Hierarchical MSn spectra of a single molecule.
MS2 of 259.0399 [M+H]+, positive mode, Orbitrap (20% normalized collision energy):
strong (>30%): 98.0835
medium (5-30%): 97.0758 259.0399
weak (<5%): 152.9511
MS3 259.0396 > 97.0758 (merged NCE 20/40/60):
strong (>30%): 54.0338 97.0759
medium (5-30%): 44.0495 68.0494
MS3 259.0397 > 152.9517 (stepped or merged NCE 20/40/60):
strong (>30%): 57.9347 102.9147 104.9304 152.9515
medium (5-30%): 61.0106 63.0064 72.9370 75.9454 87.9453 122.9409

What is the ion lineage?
C11H13Cl2N2O+ -(C6H4Cl2O)-> C5H9N2+
State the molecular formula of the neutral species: C11H12Cl2N2O. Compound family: Benzenoids > Benzene and substituted derivatives > Halobenzenes. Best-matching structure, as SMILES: Clc1cccc(Cl)c1OC(C)C1=NCCN1. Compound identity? Lofexidine.
